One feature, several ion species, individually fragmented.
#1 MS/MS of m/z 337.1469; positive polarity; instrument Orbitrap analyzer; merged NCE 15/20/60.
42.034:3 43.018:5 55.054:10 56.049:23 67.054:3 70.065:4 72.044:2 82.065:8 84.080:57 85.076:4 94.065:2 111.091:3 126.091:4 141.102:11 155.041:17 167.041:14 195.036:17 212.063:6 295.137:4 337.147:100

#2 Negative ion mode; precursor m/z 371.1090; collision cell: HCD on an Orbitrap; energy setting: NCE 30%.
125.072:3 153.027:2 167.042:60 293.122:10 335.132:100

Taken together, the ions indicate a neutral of 336.1396 from 337.1469 as [M+H]+, 336.1396 from 371.1090 as [M+Cl]-.
{"formula": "C16H18F2N4O2", "fragments": "from the [M+H]+ precursor, 195.036 C9H5F2N2O+; 167.041 C8H5F2N2+; 155.041 C7H5F2N2+; 84.080 C5H10N+; 56.049 C3H6N+", "smiles": "CC(=O)N1CCC(NC(=O)Cn2cnc3cc(F)c(F)cc32)CC1"}
